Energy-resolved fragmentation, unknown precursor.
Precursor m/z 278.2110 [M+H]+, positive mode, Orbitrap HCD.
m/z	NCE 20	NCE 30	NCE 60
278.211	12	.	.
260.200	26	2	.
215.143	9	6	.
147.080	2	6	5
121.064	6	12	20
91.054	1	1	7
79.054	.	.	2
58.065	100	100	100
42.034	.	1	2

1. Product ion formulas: 260.200 C17H26NO+, 121.064 C8H9O+, 58.065 C3H8N+
2. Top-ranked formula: C17H27NO2
3. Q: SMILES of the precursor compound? COc1ccc(C(CN(C)C)C2(O)CCCCC2)cc1
4. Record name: venlafaxine
